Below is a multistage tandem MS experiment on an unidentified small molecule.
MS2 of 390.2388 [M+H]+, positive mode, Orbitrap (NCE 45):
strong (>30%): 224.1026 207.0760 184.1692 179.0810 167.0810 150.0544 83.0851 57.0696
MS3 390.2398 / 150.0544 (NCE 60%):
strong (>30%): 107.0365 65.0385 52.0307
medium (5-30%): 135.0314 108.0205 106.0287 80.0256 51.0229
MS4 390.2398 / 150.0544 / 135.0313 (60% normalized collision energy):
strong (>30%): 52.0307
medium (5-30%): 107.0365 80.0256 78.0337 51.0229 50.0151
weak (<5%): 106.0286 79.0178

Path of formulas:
C21H32N3O4+, minus C13H24N2O2 gives C8H8NO2+, minus CH3 gives C7H5NO2+
Q: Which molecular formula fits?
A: C21H31N3O4
Q: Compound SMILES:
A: COc1cc(C=NNC(=O)C2CCC(C(C)(C)C)CC2)ccc1OCC(N)=O
